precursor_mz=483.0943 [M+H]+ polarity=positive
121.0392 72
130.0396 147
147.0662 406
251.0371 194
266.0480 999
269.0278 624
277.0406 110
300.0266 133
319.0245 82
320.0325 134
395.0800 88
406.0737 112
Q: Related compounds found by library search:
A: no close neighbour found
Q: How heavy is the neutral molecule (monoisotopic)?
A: 482.0870
Q: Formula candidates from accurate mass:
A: C23H14ClF3N6O (+0.1 ppm), C22H14F3N6O2P (+0.5 ppm), C13H23ClF3N6O4PS (-2.0 ppm), C14H21F2N8O3PS2 (-2.8 ppm), C11H22ClF6N6O2PS (+3.1 ppm); 244 CHNOPSFCl formulas within 5 ppm
Q: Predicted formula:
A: C23H14ClF3N6O
Q: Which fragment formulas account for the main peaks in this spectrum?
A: 395.0800 C22H12ClN6+, 319.0245 C16H7ClF3N2+, 266.0480 C15H9ClN3+, 251.0371 C15H8ClN2+, 147.0662 C7H7N4+, 130.0396 C7H4N3+
Q: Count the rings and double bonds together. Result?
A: 18
Q: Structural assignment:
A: [O-][n+]1cccc(-c2nc3c(Cl)cccc3cc2C(Nc2ncnc3cccnc23)C(F)(F)F)c1
Q: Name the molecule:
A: Seletalisib
Q: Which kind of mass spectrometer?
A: Orbitrap ID-X
Q: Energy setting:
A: 60% (normalized)
